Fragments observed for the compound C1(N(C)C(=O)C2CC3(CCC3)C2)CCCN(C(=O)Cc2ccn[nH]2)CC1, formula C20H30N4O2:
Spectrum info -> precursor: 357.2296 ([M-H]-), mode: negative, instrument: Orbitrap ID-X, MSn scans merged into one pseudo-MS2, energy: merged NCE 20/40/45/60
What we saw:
peak_list <- data.frame(mz = c(41.998, 67.030, 81.045, 107.025, 124.077, 152.108, 357.229),
  intensity = c(12, 51, 13, 82, 14, 100, 89))
